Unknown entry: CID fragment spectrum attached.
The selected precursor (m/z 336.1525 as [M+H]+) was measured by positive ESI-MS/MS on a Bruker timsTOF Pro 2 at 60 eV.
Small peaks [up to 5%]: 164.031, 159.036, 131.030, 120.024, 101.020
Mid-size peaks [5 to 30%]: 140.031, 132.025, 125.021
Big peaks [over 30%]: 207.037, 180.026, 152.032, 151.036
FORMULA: C17H19F2N3O2
SMILES: CC(C)OC1CCN(C(=O)c2c[nH]nc2-c2c(F)cccc2F)C1
